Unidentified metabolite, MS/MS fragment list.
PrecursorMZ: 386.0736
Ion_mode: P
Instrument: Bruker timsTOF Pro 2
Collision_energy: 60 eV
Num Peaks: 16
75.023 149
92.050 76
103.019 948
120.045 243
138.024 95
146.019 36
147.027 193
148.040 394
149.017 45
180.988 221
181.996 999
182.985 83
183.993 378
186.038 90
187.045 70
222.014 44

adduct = [M+H]+
formula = C19H16ClN3O2S
groups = amide; benzene ring; thiazole; aryl chloride
smiles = Cc1sc(CNC(=O)c2ccc(C(N)=O)cc2)nc1-c1ccc(Cl)cc1
